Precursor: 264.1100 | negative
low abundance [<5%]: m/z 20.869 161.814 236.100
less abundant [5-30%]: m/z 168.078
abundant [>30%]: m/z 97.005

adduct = [M-H]-
formula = C11H15N5O3
rdbe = 7
smiles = n1oc(CNC(=O)Nc2cc(C(C)C)on2)nc1C
name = 1-[(3-methyl-1,2,4-oxadiazol-5-yl)methyl]-3-[5-(propan-2-yl)-1,2-oxazol-3-yl]urea
instrument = Bruker timsTOF Pro 2
collision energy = 20/40/60 eV combined
ccs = 193.9
